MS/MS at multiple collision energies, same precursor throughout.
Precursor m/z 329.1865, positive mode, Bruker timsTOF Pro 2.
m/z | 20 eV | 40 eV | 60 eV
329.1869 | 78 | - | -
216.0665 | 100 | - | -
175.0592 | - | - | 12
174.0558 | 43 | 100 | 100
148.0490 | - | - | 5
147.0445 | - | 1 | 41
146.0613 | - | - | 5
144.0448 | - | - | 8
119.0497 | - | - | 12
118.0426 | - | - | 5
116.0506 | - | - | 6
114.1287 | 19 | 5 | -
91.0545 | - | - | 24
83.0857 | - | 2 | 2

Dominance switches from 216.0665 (C12H10NO3+) to 174.0558 (C10H8NO2+) across the collision energy range.
- Ion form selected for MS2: [M+H]+
- Write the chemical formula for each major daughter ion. 216.0665 C12H10NO3+, 174.0558 C10H8NO2+, 147.0445 C9H7O2+, 119.0497 C8H7O+, 114.1287 C7H16N+, 91.0545 C7H7+
- Elemental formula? C19H24N2O3
- SMILES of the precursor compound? C1CCC(CN(C)C(=O)CCN2C(=O)c3ccc(C)cc3C2=O)C1
